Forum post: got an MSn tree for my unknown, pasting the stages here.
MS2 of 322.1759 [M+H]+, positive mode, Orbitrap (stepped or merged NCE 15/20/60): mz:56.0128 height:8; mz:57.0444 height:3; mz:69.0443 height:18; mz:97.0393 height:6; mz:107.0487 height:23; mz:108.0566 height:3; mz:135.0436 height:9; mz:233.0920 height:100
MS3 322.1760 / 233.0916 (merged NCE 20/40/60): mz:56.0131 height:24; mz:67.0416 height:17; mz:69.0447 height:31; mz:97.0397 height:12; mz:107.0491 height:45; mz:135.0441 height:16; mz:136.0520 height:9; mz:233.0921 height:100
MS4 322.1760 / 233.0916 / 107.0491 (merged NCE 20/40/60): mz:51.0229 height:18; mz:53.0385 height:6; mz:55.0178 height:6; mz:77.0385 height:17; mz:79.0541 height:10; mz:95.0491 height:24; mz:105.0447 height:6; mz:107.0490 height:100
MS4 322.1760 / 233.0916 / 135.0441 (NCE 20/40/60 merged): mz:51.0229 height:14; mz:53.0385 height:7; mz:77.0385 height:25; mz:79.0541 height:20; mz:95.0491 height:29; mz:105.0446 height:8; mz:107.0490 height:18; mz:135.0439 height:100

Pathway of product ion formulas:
C16H24N3O4+, minus C4H11NO gives C12H13N2O3+, minus C5H6N2O2 gives C7H7O+
C16H24N3O4+, minus C4H11NO gives C12H13N2O3+, minus C4H6N2O gives C8H7O2+
Formula	C16H23N3O4
Smiles	CC(C)(CO)NCc1ccc(OCc2nc(C)no2)c(OC)c1
